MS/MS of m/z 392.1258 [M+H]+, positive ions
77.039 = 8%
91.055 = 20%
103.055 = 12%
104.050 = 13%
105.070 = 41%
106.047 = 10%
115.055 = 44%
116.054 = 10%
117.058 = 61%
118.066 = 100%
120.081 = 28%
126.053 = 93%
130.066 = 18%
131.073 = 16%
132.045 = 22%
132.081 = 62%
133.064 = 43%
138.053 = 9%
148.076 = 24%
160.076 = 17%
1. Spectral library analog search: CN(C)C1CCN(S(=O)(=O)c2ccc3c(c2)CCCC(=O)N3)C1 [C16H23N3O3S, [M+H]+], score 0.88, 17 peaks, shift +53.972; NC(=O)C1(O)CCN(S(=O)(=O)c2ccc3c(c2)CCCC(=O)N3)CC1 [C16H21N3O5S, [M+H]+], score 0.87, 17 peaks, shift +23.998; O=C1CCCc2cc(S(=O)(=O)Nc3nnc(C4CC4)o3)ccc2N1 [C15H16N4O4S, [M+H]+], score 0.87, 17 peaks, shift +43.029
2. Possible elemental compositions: C24H16F3NO (+0.3 ppm), C16H18ClF4N5 (-0.4 ppm), C16H20F3N3O3S (+2.0 ppm), C13H22ClN7O3S (-2.1 ppm), C14H31ClNO3PS2 (+3.5 ppm); 139 CHNOPSFCl formulas within 10 ppm
3. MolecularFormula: C16H20F3N3O3S
4. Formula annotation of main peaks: 148.076 C9H10NO+, 132.081 C9H10N+, 132.045 C8H6NO+, 126.053 C4H7F3N+, 120.081 C8H10N+, 118.066 C8H8N+, 117.058 C8H7N+, 115.055 C9H7+
5. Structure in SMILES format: C1(=O)CCCc2cc(S(=O)(=O)N3CCN(CC(F)(F)F)CC3)ccc2N1
6. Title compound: 7-{[4-(2,2,2-trifluoroethyl)piperazin-1-yl]sulfonyl}-2,3,4,5-tetrahydro-1H-1-benzazepin-2-one
7. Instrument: Bruker timsTOF Pro 2
8. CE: 60 eV
9. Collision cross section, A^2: 190.1
